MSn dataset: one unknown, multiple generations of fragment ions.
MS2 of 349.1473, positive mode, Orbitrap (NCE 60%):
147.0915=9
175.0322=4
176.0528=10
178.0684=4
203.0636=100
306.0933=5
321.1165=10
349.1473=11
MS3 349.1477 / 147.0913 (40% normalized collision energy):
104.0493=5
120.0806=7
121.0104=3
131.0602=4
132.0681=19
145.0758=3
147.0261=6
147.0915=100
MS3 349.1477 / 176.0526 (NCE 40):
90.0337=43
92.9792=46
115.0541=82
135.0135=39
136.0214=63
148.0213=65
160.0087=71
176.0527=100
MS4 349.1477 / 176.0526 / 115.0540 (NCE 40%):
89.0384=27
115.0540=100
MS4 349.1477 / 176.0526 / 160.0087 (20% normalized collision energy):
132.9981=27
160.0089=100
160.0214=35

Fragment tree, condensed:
C20H21N4S+, minus C11H10N2S gives C9H11N2+
How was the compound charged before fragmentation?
[M+H]+
Which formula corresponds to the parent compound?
C20H20N4S
Tentative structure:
Cc1nc(-n2cnc3cc(C)c(C)cc32)c2c3c(sc2n1)CCCC3
So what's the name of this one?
4-(5,6-dimethyl-1H-benzimidazol-1-yl)-2-methyl-5,6,7,8-tetrahydro[1]benzothieno[2,3-d]pyrimidine
